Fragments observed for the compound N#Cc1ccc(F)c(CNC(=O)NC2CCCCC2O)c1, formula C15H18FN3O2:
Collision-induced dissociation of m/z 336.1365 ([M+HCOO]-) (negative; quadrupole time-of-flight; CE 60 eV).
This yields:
(100.0194 | 100) "C7H2N-",(118.0297 | 89),(120.0256 | 46) "C7H3FN-",(121.0774 | 20) "C7H9N2-",(131.0375 | 30) "C8H5NO-",(137.0724 | 60) "C7H9N2O-",(139.0872 | 98) "C7H11N2O-",(145.0403 | 38) "C8H5N2O-"
